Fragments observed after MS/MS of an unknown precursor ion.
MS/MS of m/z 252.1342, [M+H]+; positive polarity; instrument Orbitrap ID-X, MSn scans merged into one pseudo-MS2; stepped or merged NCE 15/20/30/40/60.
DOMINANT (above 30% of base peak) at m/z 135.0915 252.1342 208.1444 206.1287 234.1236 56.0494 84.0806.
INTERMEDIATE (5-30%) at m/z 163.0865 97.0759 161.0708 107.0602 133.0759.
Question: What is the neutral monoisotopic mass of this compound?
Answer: 251.1270
Question: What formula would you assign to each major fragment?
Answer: 208.1444 C11H18N3O+, 206.1287 C11H16N3O+, 135.0915 C8H11N2+
Question: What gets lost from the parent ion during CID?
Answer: CO2 (carbon dioxide) to 208.1444; CH2O2 (formic acid (or H2O + CO)) to 206.1287
Question: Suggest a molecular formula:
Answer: C12H17N3O3
Question: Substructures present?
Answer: carboxylic acid, lactam, pyrazole
Question: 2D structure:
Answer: CCN1C(=O)CC(C(=O)O)C1c1cnn(C)c1C
